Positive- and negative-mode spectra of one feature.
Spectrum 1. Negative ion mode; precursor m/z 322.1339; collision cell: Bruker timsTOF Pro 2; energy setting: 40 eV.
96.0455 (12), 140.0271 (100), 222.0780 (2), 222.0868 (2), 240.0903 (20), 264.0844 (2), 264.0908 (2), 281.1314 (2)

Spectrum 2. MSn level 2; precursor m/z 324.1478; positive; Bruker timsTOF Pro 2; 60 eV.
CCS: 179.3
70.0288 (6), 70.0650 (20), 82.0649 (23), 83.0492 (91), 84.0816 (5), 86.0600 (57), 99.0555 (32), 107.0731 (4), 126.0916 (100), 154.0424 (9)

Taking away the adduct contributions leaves 323.1412 from 322.1339 as [M-H]-, 323.1405 from 324.1478 as [M+H]+.
Which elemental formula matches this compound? C16H22ClN3O2. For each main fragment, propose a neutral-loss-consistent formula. from the [M-H]- precursor, 240.0903 C11H15ClN3O-; 140.0271 C7H7ClN-; 96.0455 C5H6NO-. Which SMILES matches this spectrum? Cc1cc(Cl)ccc1NC(=O)CN1CCNC(=O)CC1(C)C. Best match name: N-(4-chloro-2-methylphenyl)-2-(7,7-dimethyl-5-oxo-1,4-diazepan-1-yl)acetamide.
